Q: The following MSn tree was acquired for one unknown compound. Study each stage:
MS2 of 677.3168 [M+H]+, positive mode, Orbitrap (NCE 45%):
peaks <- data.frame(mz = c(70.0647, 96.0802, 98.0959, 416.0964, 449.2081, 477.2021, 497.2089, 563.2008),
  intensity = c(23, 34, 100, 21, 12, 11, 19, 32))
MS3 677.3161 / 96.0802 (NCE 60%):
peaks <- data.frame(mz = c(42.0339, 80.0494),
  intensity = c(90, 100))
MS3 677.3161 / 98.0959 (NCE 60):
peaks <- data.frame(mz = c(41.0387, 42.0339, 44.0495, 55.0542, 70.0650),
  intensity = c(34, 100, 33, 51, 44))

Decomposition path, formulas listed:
C35H40F3N8O3+, minus C29H30F3N7O3 gives C6H10N+
C35H40F3N8O3+, minus C29H28F3N7O3 gives C6H12N+
{"formula": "C35H39F3N8O3", "smiles": "CCc1cccc(CC)c1NC(=O)c1nn(C)c2c1CCc1cnc(Nc3ccc(C(=O)NC4CCN(C)CC4)cc3OC(F)(F)F)nc1-2", "name": "NMS-P715"}
